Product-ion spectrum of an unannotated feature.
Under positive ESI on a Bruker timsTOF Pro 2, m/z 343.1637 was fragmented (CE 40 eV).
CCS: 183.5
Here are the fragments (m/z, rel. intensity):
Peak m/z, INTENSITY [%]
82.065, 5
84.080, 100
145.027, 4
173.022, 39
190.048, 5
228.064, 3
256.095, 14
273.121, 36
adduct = [M+H]+
formula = C17H21F3N2O2
smiles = CC(C)C(=O)N1CCC(NC(=O)c2ccc(C(F)(F)F)cc2)CC1
